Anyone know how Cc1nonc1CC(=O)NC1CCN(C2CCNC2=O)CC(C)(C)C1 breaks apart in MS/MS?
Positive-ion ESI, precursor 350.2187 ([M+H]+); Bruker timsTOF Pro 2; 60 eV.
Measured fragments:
mass/charge           Relative intensity
81.0711               30
84.0810               26
85.0771               33
98.0978               50
99.0921               54
110.0974              33
113.0714              100
124.1128              21
127.0865              35
152.1447              62
181.1337              59
236.1762              30
Collision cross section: 263.5
